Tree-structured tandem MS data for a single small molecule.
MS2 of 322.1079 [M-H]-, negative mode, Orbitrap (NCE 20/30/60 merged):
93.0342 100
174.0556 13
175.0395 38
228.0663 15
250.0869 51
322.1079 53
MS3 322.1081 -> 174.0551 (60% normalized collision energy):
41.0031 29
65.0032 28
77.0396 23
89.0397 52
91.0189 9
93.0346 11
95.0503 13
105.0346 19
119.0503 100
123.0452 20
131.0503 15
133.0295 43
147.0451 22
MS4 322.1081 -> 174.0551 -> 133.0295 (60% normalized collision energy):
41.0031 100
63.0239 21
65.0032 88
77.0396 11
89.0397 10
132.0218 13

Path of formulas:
C19H16NO4- -(C9H8O2)-> C10H8NO2- -(C2H3N)-> C8H5O2-
formula: C19H17NO4
name: N-(4-methyl-2-oxo-2H-chromen-7-yl)-2-phenoxypropanamide
smiles: Cc1cc(=O)oc2cc(NC(=O)C(C)Oc3ccccc3)ccc12
